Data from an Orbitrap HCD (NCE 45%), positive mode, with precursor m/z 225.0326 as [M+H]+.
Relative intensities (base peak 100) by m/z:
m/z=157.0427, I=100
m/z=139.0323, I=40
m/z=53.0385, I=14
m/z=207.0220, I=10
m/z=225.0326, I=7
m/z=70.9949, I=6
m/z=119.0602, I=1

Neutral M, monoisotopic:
224.0256
Deduce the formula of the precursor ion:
C9H9N2O3S+
Molecular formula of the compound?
C9H8N2O3S
RDBE:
7
Suggested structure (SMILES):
Cc1sc2ncc(C(=O)O)c(=O)n2c1C
